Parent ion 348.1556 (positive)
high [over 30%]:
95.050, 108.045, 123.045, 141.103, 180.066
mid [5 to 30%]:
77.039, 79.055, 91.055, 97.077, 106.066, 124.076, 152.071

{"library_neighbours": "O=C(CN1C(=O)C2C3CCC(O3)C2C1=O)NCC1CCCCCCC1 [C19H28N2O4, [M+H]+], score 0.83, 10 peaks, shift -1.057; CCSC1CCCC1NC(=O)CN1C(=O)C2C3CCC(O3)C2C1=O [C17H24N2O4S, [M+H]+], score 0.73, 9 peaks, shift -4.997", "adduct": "[M+H]+", "candidate_formulas": "C16H27FNO2PS (-0.3 ppm), C17H21N3O5 (+0.6 ppm), C12H24F3N3O3S (-2.1 ppm), C20H20F3NO (-4.0 ppm), C13H22F5N3S (+8.2 ppm); 61 CHNOPSFCl formulas within 10 ppm", "formula": "C17H21N3O5", "rdbe": "9", "smiles": "O=C(CN1C(=O)C2C3CCC(O3)C2C1=O)N1CCN2C(=O)CCC2C1", "instrument": "Bruker timsTOF Pro 2", "collision_energy": "60 eV", "ccs": "176.8"}
